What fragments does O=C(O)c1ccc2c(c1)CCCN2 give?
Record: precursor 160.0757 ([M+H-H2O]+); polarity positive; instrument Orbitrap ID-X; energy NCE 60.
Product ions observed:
strong (>30%): 104.050 117.058
medium (5-30%): 79.054 80.025 90.047 95.049 105.070 130.066 131.073 132.081
